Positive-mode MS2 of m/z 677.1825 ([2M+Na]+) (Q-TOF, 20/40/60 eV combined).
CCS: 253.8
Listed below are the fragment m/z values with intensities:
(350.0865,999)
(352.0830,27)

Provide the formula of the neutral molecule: C15H21NO3S2
Ion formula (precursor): C30H42N2NaO6S4+
